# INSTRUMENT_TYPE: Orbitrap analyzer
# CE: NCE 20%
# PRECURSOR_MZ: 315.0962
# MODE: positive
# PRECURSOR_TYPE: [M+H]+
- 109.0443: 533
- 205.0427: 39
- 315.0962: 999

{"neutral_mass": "314.0889", "formula": "C17H15FN2OS", "fragments": "205.0427 C10H9N2OS+, 109.0443 C7H6F+", "groups": "benzene ring, thiophene, pyrimidine, aryl fluoride", "smiles": "c12sc3ncn(Cc4ccc(F)cc4)c(=O)c3c1CCCC2"}
